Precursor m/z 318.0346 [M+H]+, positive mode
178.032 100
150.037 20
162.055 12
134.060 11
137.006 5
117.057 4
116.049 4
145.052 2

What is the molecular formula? C16H12ClNO2S. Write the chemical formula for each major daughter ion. 178.032 C9H8NOS+; 162.055 C9H8NO2+; 150.037 C8H8NS+. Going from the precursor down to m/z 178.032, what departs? C7H5ClO. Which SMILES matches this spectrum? Cn1c(=O)c(Sc2ccc(Cl)cc2)c(O)c2ccccc21. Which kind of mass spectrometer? Orbitrap ID-X. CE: NCE 60%.
